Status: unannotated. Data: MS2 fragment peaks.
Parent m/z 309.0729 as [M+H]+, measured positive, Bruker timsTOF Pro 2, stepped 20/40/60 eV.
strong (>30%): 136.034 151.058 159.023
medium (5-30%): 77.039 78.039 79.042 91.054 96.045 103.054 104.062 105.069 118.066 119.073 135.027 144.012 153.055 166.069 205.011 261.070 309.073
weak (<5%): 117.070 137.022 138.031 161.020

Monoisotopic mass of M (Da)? 308.0653. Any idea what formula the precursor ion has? C14H17N2O2S2+. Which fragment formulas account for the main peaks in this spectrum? 261.070 C13H13N2O2S+, 151.058 C9H11S+, 144.012 C5H6NO2S+, 136.034 C8H8S+, 135.027 C8H7S+, 104.062 C8H8+, 103.054 C8H7+, 79.042 C5H5N+. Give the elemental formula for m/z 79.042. C5H5N+. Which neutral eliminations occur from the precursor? CH4S (methanethiol) to 261.070. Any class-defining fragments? 91.054 = benzyl/tropylium. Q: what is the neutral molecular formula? C14H16N2O2S2. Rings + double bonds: 8. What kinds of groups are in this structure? sulfonamide; thioether; benzene ring; pyridine. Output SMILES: CSCC(NS(=O)(=O)c1cccnc1)c1ccccc1. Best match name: N-[2-(methylsulfanyl)-1-phenylethyl]pyridine-3-sulfonamide.
